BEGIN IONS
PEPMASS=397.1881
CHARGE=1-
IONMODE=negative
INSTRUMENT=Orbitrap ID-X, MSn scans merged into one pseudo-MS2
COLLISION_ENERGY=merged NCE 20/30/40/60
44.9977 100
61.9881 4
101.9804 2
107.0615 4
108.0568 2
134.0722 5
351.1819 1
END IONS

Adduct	[M+HCOO]-
Formula	C20H24N4O2
Smiles	Cc1cnn(-c2ccc(C(=O)N3CCC(NC(=O)C4CC4)CC3)cc2)c1
